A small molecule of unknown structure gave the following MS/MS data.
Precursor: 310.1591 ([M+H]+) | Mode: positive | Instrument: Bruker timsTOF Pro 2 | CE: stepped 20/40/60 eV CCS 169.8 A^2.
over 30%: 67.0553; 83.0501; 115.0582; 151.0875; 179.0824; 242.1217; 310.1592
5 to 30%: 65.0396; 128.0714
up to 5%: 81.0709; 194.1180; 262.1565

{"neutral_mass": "309.1511", "formula": "C15H23N3O2S", "smiles": "CSC1(CNC(=O)C2OCCC2Cn2cccn2)CCC1"}
